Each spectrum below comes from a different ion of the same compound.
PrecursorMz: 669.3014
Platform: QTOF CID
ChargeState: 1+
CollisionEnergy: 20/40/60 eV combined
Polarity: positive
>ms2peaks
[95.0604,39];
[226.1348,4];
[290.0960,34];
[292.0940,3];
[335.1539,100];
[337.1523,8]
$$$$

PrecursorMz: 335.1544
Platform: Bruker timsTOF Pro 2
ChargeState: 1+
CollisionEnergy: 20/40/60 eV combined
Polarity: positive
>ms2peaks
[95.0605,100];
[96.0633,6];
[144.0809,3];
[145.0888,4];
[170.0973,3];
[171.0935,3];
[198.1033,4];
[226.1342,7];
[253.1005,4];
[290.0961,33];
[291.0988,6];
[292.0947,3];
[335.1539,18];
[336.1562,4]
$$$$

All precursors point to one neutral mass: 334.1471 from 669.3014 as [2M+H]+; 334.1471 from 335.1544 as [M+H]+.
1. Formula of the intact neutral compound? C16H22N4O2S
2. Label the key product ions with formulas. from the [M+H]+ precursor, 290.0961 C14H16N3O2S+; 226.1342 C14H16N3+; 198.1033 C12H12N3+; 145.0888 C10H11N+; 95.0605 C5H7N2+
3. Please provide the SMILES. CN(C)S(=O)(=O)c1ccc2c(c1)N(Cc1nccn1C)CCC2
4. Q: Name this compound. N,N-dimethyl-1-[(1-methyl-1H-imidazol-2-yl)methyl]-1,2,3,4-tetrahydroquinoline-7-sulfonamide
